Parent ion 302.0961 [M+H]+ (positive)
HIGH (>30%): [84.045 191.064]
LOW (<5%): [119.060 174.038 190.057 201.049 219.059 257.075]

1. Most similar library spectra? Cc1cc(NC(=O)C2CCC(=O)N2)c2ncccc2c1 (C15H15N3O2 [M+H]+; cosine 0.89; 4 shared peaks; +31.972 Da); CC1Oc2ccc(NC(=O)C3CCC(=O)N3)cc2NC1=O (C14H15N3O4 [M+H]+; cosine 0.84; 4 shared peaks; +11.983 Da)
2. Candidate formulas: C15H15N3O2S (+1.1 ppm), C12H13F6NO (-4.4 ppm), C13H20NO3PS (-4.4 ppm); 44 CHNOPSFCl formulas within 10 ppm
3. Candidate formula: C15H15N3O2S
4. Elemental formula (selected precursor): C15H16N3O2S+
5. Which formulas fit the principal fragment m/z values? 191.064 C10H11N2S+; 119.060 C7H7N2+; 84.045 C4H6NO+
6. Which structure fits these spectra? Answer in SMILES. C1(=O)CCC(C(=O)Nc2cccc(-c3nc(C)cs3)c2)N1
7. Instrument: Bruker timsTOF Pro 2
8. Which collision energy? 40 eV
9. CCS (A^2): 162.9
